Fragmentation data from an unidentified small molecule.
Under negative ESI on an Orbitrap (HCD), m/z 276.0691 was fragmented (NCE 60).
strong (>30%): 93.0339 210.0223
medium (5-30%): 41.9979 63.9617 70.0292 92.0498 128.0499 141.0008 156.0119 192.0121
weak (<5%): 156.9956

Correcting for [M-H]-, the parent compound comes out at 276.0691 + 1.0073 = 277.0764 Da.
Candidates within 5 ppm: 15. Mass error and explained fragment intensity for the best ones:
C9H16ClN5OS -0.1 ppm, 95%
C8H16N5O2PS +0.5 ppm, 79%
C7H12FN7O2S +2.4 ppm, 79%
C14H15NO3S -3.2 ppm, 100%
C12H9F2N5O -4.1 ppm, 83%
m/z 63.9617 fits O2S- from C14H15NO3S but has no sub-formula in C9H16ClN5OS.
Result: C14H15NO3S explains the most MS/MS signal at -3.2 ppm, RDBE 8.
Going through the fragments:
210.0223 C9H8NO3S-, loss of C5H6
156.0119 C6H6NO2S-, loss of C8H8O
141.0008 C6H5O2S-, loss of C8H9NO
93.0339 C6H5O-, loss of C8H9NO2S
92.0498 C6H6N-, loss of C8H8O3S
70.0292 C3H4NO-, loss of C11H10O2S
41.9979 CNO-, loss of C13H14O2S; cyanate
Assigned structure O=C(NS(=O)(=O)c1ccccc1)C1CC2C=CC1C2; molecular formula C14H15NO3S.
